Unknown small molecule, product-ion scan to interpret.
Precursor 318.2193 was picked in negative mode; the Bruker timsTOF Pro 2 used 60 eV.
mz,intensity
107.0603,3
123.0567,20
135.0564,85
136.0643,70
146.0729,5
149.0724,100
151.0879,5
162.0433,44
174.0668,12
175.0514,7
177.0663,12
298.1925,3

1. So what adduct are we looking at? [M-H]-
2. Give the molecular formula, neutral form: C18H29N3O2
3. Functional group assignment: amide; pyrimidine; long alkyl chain
4. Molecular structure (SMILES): C1CCCCC(CNC(=O)CCc2c(C)nc(C)[nH]c2=O)CC1
